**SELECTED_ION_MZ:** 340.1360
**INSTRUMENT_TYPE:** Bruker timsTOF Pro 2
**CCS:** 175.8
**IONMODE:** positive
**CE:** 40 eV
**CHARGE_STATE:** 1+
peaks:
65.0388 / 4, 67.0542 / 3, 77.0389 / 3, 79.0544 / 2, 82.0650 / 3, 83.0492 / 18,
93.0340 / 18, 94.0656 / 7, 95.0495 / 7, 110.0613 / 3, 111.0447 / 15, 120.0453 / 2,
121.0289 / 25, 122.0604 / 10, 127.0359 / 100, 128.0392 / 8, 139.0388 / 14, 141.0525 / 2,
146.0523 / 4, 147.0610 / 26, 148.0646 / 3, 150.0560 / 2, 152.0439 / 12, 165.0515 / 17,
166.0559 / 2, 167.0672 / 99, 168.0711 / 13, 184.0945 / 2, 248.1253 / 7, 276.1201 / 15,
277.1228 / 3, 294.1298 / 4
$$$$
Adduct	[M+H]+
Formula	C17H19F2NO4
Groups	amide, alcohol, benzene ring, aryl fluoride
Smiles	C1C(Cc2ccc(F)c(F)c2)CN1C(=O)C1=CC(O)C(O)C(O)C1
